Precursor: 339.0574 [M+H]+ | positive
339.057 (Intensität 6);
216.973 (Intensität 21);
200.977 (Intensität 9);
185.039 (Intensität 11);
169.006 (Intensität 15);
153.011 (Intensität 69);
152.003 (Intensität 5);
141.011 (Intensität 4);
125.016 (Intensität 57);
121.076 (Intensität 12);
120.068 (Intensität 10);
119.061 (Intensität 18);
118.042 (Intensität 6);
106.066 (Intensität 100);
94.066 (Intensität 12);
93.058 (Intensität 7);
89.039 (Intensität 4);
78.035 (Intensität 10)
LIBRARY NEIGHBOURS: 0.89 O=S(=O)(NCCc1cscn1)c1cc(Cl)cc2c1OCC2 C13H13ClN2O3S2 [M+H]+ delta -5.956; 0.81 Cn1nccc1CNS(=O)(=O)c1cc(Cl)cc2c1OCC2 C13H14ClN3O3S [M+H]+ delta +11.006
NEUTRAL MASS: 338.0492
FORMULA: C15H15ClN2O3S
SMILES: O=S(=O)(NCCc1ccccn1)c1cc(Cl)cc2c1OCC2
NAME: 5-chloro-N-[2-(pyridin-2-yl)ethyl]-2,3-dihydro-1-benzofuran-7-sulfonamide
INSTRUMENT: Bruker timsTOF Pro 2
COLLISION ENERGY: 40 eV
CCS: 174.2
